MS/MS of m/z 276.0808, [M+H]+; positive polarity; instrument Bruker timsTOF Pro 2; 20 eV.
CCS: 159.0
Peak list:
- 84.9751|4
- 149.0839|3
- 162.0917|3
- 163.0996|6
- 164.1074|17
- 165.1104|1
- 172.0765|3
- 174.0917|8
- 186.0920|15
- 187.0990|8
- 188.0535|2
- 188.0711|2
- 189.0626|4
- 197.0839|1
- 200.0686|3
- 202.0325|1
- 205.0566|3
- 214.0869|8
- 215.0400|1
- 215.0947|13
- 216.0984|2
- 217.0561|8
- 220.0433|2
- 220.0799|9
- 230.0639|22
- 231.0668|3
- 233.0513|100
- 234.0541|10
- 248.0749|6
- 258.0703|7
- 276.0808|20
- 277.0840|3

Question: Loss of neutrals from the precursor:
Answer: H2O (water) to 258.0703
Question: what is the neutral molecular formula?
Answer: C13H13N3O2S
Question: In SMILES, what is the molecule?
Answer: COc1ccc2c(c1NC(=O)c1csnn1)CCC2
